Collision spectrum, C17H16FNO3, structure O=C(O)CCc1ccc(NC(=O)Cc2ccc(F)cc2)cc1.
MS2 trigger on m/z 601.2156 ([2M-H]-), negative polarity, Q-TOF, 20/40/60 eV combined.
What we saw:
pk 300.104 1000 = C17H15FNO3-
pk 164.072 96 = C9H10NO2-
pk 190.051 95 = C10H8NO3-
pk 135.025 78 = C8H4FO-
pk 228.083 24 = C14H11FNO-
pk 109.045 20 = C7H6F-
